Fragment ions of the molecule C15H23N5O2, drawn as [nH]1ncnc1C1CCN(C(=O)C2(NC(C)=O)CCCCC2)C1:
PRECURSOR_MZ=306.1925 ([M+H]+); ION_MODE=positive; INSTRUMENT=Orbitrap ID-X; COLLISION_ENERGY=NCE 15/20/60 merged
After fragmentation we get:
98.096 40 C6H12N+
110.071 28 C5H8N3+
137.082 3 C6H9N4+
139.098 100 C6H11N4+
140.107 12 C8H14NO+
168.102 7 C9H14NO2+
